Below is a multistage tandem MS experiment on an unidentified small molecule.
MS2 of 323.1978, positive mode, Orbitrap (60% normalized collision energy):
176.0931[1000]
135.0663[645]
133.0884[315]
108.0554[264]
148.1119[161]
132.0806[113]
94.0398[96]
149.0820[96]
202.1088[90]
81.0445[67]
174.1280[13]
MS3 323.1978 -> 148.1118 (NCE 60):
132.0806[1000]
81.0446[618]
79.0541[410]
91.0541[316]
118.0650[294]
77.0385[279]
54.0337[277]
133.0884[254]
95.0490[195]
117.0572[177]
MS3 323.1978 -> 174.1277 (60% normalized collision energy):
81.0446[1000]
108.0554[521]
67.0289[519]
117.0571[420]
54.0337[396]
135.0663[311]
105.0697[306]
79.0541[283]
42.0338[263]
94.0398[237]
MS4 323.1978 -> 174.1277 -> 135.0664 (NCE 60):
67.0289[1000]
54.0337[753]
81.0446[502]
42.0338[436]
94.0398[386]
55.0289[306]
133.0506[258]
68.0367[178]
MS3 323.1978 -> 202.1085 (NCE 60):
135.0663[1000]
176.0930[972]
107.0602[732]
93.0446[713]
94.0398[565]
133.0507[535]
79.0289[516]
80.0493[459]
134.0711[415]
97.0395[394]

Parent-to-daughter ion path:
C18H23N6+ -(C8H9N5)-> C10H14N+
C18H23N6+ -(C6H7N5)-> C12H16N+
C18H23N6+ -(C8H11N)-> C10H12N5+
Q: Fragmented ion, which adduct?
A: [M+H]+
Q: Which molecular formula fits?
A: C18H22N6
Q: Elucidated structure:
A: Cc1cccc(N2CCN(c3nccn4c(C)nnc34)CC2)c1C
Q: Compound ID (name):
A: 1-(2,3-dimethylphenyl)-4-{3-methyl-[1,2,4]triazolo[4,3-a]pyrazin-8-yl}piperazine
